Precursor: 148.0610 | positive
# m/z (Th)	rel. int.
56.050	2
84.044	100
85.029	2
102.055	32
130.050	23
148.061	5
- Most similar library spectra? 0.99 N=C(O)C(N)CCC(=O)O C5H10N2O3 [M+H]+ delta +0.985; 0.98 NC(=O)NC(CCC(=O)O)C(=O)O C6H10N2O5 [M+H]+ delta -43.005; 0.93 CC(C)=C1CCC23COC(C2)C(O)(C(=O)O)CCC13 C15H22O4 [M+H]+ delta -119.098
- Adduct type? [M+H]+
- Exact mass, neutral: 147.0532
- Formula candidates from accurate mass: C5H9NO4 (+3.8 ppm)
- Candidate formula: C5H9NO4
- Give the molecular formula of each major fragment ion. 130.050 C5H8NO3+, 102.055 C4H8NO2+, 84.044 C4H6NO+
- What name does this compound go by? L-glutamic acid
- Elucidated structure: NC(CCC(=O)O)C(=O)O
- Taxa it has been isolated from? Caenorhabditis elegans, Pisum sativum, among others
- Instrument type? Orbitrap ID-X
- CE: NCE 20%
